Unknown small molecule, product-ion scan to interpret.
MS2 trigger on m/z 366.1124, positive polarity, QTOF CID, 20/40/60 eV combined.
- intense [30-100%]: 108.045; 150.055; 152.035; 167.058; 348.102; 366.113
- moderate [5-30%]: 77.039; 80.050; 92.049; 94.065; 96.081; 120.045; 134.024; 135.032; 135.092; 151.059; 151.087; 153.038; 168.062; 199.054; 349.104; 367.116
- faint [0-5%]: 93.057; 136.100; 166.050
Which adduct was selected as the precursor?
[M+H]+
Which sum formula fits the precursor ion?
C16H20N3O5S+
For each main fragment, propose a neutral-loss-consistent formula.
348.102 C16H18N3O4S+, 152.035 C7H6NO3+, 150.055 C8H8NO2+, 108.045 C6H6NO+, 96.081 C6H10N+
Formula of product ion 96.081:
C6H10N+
Which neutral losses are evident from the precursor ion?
H2O (water) to 348.102
Formula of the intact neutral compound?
C16H19N3O5S
Structure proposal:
COc1ccc(NS(=O)(=O)c2cn3c(n2)CCCC3C)cc1C(=O)O
